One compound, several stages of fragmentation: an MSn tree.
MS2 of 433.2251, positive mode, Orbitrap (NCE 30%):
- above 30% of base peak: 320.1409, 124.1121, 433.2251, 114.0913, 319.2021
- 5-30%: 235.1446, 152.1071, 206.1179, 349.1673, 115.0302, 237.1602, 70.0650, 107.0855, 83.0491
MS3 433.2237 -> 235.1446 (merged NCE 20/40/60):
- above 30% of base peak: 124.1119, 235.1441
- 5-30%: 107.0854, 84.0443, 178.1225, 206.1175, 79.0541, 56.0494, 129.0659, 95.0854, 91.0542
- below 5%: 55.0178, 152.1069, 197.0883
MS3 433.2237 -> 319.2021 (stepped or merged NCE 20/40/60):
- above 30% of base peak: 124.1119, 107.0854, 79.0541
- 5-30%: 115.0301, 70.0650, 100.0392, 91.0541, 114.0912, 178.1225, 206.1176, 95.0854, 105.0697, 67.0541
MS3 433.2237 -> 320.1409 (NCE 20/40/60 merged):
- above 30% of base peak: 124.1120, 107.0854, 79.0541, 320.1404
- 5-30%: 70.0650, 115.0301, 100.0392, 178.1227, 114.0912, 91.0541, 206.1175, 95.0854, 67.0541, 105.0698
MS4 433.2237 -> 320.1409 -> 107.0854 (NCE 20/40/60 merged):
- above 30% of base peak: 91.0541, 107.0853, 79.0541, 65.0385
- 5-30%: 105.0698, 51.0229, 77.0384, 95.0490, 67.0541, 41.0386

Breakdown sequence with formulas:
C22H30FN4O4+ -(C9H11FN2O2)-> C13H19N2O2+
C22H30FN4O4+ -(C4H3FN2O)-> C18H27N2O3+
C22H30FN4O4+ -(C6H11NO)-> C16H19FN3O3+ -(C8H8FN3O3)-> C8H11+
What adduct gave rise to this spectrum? [M+H]+. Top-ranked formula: C22H29FN4O4. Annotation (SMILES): C12(COc3ncc(F)cn3)CCCC1CN(C(=O)C1CC(=O)N(C3CCOCC3)C1)C2.
